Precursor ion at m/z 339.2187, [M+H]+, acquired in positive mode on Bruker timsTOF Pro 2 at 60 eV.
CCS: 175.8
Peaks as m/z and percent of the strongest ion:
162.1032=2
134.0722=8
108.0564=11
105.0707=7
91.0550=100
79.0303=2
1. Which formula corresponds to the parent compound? C20H26N4O
2. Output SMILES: CC(C)(Cc1ccccc1)C(=O)NC1CCN(c2ncccn2)CC1
